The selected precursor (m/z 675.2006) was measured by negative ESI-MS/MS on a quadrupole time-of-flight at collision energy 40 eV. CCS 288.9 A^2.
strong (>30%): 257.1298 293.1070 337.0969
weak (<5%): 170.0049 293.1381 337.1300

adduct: [2M-H]-
neutral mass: 338.1033
formula: C16H19ClN2O4
fragments: 337.0969 C16H18ClN2O4-; 293.1070 C15H18ClN2O2-; 257.1298 C15H17N2O2-
smiles: C1CCCC1C(=O)NC(C)C(=O)Nc1ccc(Cl)c(C(=O)O)c1
name: 2-chloro-5-[2-(cyclopentylformamido)propanamido]benzoic acid
